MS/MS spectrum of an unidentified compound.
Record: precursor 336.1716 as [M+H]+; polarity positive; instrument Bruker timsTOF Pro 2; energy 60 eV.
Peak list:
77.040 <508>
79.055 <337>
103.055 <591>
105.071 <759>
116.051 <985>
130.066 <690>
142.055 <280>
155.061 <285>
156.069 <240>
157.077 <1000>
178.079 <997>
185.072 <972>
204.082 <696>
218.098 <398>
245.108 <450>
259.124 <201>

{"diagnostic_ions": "77.040 = phenyl", "formula": "C20H21N3O2", "rdbe": "12", "name": "N-{[3-(methoxymethyl)phenyl]methyl}-4-(5-methyl-1H-pyrazol-1-yl)benzamide", "smiles": "COCc1cccc(CNC(=O)c2ccc(-n3nccc3C)cc2)c1"}
